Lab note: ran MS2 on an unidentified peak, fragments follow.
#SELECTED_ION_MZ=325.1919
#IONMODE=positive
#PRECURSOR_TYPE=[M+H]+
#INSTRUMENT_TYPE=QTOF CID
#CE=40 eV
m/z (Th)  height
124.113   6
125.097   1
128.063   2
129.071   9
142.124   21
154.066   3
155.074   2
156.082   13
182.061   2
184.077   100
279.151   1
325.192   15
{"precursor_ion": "C20H25N2O2+", "fragments": "184.077 C12H10NO+, 156.082 C11H10N+, 142.124 C8H16NO+", "formula": "C20H24N2O2", "groups": "amide, alcohol, benzene ring, pyridine, piperidine", "name": "[4-ethyl-1-(5-phenylpyridine-3-carbonyl)piperidin-4-yl]methanol", "smiles": "CCC1(CO)CCN(C(=O)c2cncc(-c3ccccc3)c2)CC1"}
